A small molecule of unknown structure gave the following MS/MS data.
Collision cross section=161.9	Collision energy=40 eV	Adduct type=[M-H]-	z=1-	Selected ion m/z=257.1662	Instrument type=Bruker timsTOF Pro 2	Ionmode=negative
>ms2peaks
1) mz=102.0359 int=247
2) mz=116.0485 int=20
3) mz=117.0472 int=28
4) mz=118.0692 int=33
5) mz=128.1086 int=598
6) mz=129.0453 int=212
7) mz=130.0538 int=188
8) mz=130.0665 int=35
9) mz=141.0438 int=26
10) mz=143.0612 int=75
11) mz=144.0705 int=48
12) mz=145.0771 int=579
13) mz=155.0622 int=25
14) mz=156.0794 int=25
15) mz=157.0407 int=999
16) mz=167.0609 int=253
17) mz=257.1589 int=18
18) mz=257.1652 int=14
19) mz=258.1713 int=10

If [M-H]- is correct, the neutral compound is 257.1662 + 1.0073 = 258.1735 Da.
We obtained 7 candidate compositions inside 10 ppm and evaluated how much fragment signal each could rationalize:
C16H22N2O +1.0 ppm, 89%
C14H27O2P -5.4 ppm, 32%
C9H19FN8 +7.0 ppm, 44%
In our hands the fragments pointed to C16H22N2O: +1.0 ppm, RDBE 7.
Working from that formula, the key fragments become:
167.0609 C11H7N2-, loss of C5H14O
157.0407 C9H5N2O-, loss of C7H16
145.0771 C9H9N2-, loss of C7H12O
143.0612 C9H7N2-, loss of C7H14O
130.0538 C8H6N2-, loss of C8H15O
129.0453 C8H5N2-, loss of C8H16O
128.1086 C7H14NO-, loss of C9H7N
Suggested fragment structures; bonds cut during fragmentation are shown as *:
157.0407 *C(=O)Nc1c(*)[nH]c2ccccc12
145.0771 *Nc1c(C)[nH]c2ccccc12
143.0612 *Nc1c(C)[nH]c2ccccc12
130.0538 *Nc1c(*)[nH]c2ccccc12
Our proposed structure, CCC(CC)CC(=O)Nc1c(C)[nH]c2ccccc12, matches the formula C16H22N2O.
